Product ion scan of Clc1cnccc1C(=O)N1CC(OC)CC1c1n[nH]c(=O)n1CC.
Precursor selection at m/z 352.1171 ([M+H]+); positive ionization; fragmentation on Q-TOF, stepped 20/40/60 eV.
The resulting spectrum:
84.9841:6 86.0354:3[C2H4N3O+] 111.9953:25[C5H3ClN+] 112.0509:2[C4H6N3O+] 114.0666:3[C4H8N3O+] 136.0513:8[C6H6N3O+] 139.9903:75[C6H3ClNO+] 140.0823:4[C6H10N3O+] 164.0827:22[C8H10N3O+] 213.0434:10[C9H10ClN2O2+] 239.0591:7[C11H12ClN2O2+] 253.0495:5 316.1412:2[C15H18N5O3+] 352.1177:100[C15H19ClN5O3+]
